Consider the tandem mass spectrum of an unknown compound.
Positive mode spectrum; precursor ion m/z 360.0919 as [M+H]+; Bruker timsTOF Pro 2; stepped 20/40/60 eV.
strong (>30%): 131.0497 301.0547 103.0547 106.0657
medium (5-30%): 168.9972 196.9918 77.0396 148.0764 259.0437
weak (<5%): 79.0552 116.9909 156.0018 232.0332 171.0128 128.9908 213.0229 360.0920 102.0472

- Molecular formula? C18H15ClFN3O2
- Please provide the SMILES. CC(=O)NC(Cc1nc(-c2ccc(F)cc2Cl)no1)c1ccccc1
